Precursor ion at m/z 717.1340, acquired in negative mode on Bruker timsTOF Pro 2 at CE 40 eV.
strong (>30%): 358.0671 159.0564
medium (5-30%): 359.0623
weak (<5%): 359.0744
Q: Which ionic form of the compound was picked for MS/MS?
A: [2M-H]-
Q: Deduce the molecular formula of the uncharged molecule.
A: C17H11F2N3O4
Q: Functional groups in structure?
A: amide, benzene ring
Q: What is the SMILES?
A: O=C(Cc1n[nH]c(=O)c2ccccc12)Nc1ccc2c(c1)OC(F)(F)O2
